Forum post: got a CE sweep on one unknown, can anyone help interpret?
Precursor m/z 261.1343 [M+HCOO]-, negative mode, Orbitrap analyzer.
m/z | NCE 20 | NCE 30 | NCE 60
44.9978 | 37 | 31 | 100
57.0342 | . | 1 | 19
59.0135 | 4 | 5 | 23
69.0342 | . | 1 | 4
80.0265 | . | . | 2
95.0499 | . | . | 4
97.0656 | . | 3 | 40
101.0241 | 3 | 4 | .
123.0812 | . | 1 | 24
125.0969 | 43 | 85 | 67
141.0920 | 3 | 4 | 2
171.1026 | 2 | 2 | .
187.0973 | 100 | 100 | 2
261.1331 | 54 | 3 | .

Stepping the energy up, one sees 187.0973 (C9H15O4-) lose its lead to 44.9978 (CHO2-).
Fragments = 187.0973 C9H15O4-; 125.0969 C8H13O-; 123.0812 C8H11O-; 97.0656 C6H9O-; 59.0135 C2H3O2-; 57.0342 C3H5O-; 44.9978 CHO2-
Formula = C11H20O4
Smiles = CCCCCC(O)C1CC(CO)OC1=O
